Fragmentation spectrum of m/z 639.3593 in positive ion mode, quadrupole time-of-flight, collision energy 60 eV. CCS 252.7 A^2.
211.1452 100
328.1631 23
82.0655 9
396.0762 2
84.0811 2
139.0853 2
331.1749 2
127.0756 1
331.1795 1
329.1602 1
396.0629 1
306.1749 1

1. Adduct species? [2M+Na]+
2. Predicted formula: C15H24N4O3
3. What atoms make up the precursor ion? C30H48N8NaO6+
4. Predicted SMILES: CCc1nc(C2CCCN2CC(=O)NCC2CCOC2)no1
